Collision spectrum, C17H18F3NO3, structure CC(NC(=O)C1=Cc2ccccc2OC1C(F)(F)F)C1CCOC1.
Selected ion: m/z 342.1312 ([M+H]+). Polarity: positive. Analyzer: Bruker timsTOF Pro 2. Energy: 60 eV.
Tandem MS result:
MZ,norm. int.,annotation
177.0352,999,
133.0455,945,
151.0362,310,
163.0360,304,C7H6F3O+
182.0344,264,C10H5F3+
149.0403,240,
183.0421,163,C10H6F3+
143.0298,140,
157.0290,107,C10H5O2+
227.0328,99,C11H6F3O2+
199.0375,98,C10H6F3O+
129.0338,69,C9H5O+
101.0389,69,C8H5+
171.0421,62,C9H6F3+
179.0320,52,C7H6F3O2+
207.0268,43,
180.0388,34,C7H7F3O2+
123.0235,25,C10H3+
113.0390,22,C9H5+
